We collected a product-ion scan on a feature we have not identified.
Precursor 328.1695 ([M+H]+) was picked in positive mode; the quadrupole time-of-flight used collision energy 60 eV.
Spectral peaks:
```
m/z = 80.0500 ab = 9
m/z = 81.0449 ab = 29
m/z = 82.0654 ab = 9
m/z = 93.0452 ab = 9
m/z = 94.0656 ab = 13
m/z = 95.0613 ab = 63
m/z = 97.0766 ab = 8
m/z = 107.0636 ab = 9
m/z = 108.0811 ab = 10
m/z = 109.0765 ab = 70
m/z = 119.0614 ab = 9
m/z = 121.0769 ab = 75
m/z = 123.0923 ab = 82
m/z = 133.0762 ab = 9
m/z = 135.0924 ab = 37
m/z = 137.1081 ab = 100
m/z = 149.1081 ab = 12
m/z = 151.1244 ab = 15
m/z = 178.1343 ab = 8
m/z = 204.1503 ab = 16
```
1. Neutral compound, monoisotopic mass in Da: 327.1617
2. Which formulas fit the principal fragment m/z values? 137.1081 C8H13N2+; 123.0923 C7H11N2+; 121.0769 C7H9N2+
3. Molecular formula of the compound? C15H25N3O3S
4. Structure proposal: CCn1nccc1C1CCN(S(=O)(=O)C2(COC)CC2)CC1
